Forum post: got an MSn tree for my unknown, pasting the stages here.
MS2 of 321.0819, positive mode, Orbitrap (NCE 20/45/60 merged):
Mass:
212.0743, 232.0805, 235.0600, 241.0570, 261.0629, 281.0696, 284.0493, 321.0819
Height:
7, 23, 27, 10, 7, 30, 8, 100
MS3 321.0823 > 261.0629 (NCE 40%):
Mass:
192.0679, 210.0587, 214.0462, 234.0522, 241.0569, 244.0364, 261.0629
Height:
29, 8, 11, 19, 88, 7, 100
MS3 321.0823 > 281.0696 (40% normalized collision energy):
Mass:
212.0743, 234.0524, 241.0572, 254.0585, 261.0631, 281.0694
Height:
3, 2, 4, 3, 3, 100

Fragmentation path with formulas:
C14H11F6N2+ -(F3H3)-> C14H8F3N2+
C14H11F6N2+ -(F2H2)-> C14H9F4N2+
Precursor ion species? [M+H]+. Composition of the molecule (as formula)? C14H10F6N2. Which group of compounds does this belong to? Biphenyls and derivatives. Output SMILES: Nc1ccc(-c2ccc(N)cc2C(F)(F)F)c(C(F)(F)F)c1. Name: 2,2'-Bis(trifluoromethyl)benzidine.
